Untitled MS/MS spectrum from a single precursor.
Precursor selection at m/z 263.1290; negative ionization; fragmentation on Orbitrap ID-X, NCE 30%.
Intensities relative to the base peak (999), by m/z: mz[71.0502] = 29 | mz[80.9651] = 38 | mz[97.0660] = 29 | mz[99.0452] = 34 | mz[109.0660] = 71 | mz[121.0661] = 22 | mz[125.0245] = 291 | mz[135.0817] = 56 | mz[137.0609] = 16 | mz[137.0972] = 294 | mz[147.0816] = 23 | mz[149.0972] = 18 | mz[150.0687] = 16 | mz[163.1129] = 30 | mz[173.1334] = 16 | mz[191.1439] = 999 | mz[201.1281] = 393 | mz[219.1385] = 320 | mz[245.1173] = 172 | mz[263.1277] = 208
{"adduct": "[M-H]-", "precursor_ion": "C15H19O4-", "fragments": "245.1173 C15H17O3-, 219.1385 C14H19O2-, 201.1281 C14H17O-, 191.1439 C13H19O-", "neutral_losses": "H2O (water) to 245.1173; CO2 (carbon dioxide) to 219.1385", "formula": "C15H20O4", "smiles": "C12=C(C)C(=O)OC1(O)CC(C)=CCCC(C)C(=O)C2", "name": "(9E)-11a-hydroxy-3,6,10-trimethyl-6,7,8,11-tetrahydro-4H-cyclodeca[b]furan-2,5-dione", "reported_from": "Curcuma wenyujin, Curcuma aromatica"}
